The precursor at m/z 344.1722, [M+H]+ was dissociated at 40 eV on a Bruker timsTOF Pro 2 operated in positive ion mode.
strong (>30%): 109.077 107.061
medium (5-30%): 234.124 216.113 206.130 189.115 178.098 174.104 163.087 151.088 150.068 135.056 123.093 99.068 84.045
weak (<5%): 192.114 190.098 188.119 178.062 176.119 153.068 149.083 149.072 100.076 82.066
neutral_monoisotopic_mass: 343.1644
Which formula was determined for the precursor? C17H22N5O3+
Main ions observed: 234.124 C12H16N3O2+; 109.077 C6H9N2+; 107.061 C6H7N2+
Peak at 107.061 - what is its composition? C6H7N2+
Which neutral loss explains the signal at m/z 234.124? C5H6N2O
Chemical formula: C17H21N5O3
What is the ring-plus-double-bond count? 10
Which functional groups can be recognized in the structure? amide, morpholine, pyrimidine
Please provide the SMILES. Cc1cc(C(=O)N2CCOC(C)C2c2nc(C3CC3)no2)nc(C)n1
